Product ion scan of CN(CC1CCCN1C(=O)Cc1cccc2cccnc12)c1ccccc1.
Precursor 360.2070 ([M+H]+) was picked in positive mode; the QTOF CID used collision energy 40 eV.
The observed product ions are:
142.066 / 100.0 C10H8N+
170.061 / 59.8 C11H8NO+
253.134 / 25.2 C16H17N2O+
84.081 / 5.6 C5H10N+
